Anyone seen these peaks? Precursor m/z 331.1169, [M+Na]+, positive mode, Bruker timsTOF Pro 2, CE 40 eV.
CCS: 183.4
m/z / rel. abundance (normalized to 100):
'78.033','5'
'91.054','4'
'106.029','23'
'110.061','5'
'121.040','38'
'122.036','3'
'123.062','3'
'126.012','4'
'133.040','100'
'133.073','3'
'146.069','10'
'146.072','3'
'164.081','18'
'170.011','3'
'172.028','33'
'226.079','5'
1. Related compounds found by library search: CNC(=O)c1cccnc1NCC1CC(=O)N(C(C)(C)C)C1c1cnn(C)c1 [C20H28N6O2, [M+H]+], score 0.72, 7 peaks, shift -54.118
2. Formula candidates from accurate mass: C9H18ClFN8O (+0.2 ppm), C17H16N4O2 (+1.1 ppm), C14H17FN4O3 (-2.6 ppm); 37 CHNOPSFCl formulas within 10 ppm
3. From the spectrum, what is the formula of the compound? C17H16N4O2
4. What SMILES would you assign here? CNC(=O)c1cccnc1NCc1cc(-c2ccccc2)on1
5. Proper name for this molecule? N-methyl-2-{[(5-phenyl-1,2-oxazol-3-yl)methyl]amino}pyridine-3-carboxamide
